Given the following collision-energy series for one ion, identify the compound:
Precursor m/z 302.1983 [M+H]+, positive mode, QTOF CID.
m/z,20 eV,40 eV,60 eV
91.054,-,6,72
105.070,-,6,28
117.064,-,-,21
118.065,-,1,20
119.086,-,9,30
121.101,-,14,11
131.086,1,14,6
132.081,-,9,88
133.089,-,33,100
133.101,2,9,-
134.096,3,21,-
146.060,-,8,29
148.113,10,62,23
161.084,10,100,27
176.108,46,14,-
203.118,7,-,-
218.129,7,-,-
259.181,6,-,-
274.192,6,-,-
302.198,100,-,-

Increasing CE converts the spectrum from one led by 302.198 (C16H24N5O+) to one led by 133.089 (C9H11N+).
For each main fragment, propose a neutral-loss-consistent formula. 176.108 C11H14NO+; 148.113 C10H14N+; 146.060 C9H8NO+; 134.096 C9H12N+; 133.089 C9H11N+; 132.081 C9H10N+; 121.101 C9H13+; 119.086 C9H11+
Composition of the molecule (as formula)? C16H23N5O
Write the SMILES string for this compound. N(C(=O)Cn1nnnc1C(C)(C)C)c1c(C)cc(C)cc1C
